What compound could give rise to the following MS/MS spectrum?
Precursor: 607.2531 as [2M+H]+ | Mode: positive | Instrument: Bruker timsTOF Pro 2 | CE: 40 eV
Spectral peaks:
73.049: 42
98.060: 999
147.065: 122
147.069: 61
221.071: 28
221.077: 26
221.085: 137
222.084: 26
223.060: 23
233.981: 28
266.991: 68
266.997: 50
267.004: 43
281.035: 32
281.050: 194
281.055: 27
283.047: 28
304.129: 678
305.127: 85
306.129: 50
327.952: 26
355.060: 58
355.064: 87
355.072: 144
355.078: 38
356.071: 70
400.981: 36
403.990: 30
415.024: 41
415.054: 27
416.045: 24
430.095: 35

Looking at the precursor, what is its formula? C30H35N6O8+. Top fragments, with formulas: 304.129 C15H18N3O4+, 98.060 C5H8NO+. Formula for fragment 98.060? C5H8NO+. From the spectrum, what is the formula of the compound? C15H17N3O4. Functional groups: amide, lactam, methoxy, nitrile, benzene ring. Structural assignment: COc1cc(C#N)ccc1OCC(=O)NC1CC(=O)N(C)C1.
